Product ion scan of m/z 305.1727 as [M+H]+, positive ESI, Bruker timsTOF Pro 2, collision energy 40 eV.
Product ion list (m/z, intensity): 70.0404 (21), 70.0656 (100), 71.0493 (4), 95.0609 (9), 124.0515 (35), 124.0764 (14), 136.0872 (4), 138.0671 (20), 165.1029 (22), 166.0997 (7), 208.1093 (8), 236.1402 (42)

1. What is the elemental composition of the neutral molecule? C14H20N6O2
2. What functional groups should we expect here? amide, pyrrolidine
3. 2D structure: CC(C)c1nc(C2CCCN2C(=O)CCn2cncn2)no1
4. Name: 1-{2-[5-(propan-2-yl)-1,2,4-oxadiazol-3-yl]pyrrolidin-1-yl}-3-(1H-1,2,4-triazol-1-yl)propan-1-one
